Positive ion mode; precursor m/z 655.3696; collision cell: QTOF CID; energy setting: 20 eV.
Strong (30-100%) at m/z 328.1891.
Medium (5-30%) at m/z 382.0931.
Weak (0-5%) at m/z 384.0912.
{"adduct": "[2M+H]+", "neutral_mass": "327.1808", "formula": "C16H21N7O", "fragments": "328.1891 C16H22N7O+"}
